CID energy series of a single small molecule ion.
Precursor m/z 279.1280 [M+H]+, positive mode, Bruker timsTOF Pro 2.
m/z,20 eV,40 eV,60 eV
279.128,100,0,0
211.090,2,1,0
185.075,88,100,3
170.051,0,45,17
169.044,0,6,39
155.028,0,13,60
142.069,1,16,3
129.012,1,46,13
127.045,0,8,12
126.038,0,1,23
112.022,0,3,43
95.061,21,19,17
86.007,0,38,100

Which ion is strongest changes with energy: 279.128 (C13H19N4OS+) at the low end, 86.007 (C3H4NS+) at the high end.
Question: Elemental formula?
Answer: C13H18N4OS
Question: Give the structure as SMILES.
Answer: CC(NC(=O)c1cnc(C(C)(C)C)s1)c1cn[nH]c1
